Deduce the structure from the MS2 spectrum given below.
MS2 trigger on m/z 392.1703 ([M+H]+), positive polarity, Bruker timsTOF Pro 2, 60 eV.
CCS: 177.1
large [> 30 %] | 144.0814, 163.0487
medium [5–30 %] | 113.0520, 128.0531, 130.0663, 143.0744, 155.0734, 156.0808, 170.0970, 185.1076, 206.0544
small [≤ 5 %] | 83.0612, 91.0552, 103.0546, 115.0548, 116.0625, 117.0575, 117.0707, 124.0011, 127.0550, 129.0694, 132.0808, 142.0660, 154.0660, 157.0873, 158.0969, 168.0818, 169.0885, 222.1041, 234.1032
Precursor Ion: C19H21F3N5O+
Formula: C19H20F3N5O
Smiles: Cn1cc(C(NC(=O)N2CCCn3c(cc4ccccc43)C2)C(F)(F)F)cn1
Name: N-[2,2,2-trifluoro-1-(1-methyl-1H-pyrazol-4-yl)ethyl]-1H,2H,3H,4H,5H-[1,4]diazepino[1,2-a]indole-2-carboxamide
